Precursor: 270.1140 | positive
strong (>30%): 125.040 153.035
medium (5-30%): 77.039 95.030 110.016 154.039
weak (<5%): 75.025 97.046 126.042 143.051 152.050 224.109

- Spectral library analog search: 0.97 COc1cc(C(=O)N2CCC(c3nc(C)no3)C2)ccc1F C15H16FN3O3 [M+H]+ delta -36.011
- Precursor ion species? [M+H]+
- Neutral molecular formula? C13H16FNO4
- Putative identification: 3-[(4-fluoro-3-methoxyphenyl)formamido]-2,2-dimethylpropanoic acid
- Best-matching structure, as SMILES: COc1cc(C(=O)NCC(C)(C)C(=O)O)ccc1F
- Which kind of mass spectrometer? Bruker timsTOF Pro 2
- Collision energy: 40 eV
- CCS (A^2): 229.6
